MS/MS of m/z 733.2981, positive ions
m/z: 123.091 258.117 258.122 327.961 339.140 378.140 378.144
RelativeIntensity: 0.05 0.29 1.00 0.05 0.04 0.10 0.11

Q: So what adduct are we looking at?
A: [2M+Na]+
Q: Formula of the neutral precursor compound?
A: C19H21N3O4
Q: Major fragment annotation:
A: 258.122 C12H17N3NaO2+, 123.091 C7H11N2+
Q: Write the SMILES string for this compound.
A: COc1ncccc1CNC(=O)C1CCCN1C(=O)c1ccccc1O
Q: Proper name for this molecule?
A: 1-(2-hydroxybenzoyl)-N-[(2-methoxypyridin-3-yl)methyl]pyrrolidine-2-carboxamide
Q: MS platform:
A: Bruker timsTOF Pro 2
Q: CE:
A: 60 eV
Q: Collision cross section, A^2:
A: 252.9
